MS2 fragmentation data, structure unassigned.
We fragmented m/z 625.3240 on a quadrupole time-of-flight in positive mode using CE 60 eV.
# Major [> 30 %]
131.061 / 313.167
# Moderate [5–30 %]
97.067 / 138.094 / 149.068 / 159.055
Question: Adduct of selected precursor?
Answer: [2M+H]+
Question: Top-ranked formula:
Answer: C17H20N4O2
Question: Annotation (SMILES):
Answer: Cc1noc(C)c1C(C)CNC(=O)Cc1c[nH]c2ncccc12
